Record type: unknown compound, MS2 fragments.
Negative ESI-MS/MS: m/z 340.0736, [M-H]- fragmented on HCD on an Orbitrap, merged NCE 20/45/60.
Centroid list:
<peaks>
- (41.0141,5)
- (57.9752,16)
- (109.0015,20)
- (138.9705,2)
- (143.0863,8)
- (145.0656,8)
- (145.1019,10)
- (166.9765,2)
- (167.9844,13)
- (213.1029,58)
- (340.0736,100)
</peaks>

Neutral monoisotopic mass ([M-H]-): 340.0736 + 1.0073 = 341.0809 Da
Taking C15H14F3N3OS from the 47 candidates at 5 ppm (-0.3 ppm error, RDBE 9).
Which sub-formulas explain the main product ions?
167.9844 C3HF3N3S-, loss of C12H12O
145.1019 C11H13-, loss of C4F3N3OS
145.0656 C10H9O-, loss of C5H4F3N3S
143.0863 C11H11-, loss of C4H2F3N3OS
What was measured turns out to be Cc1cc(C)cc(C2(C(=O)Nc3nnc(C(F)(F)F)s3)CC2)c1, i.e. C15H14F3N3OS.
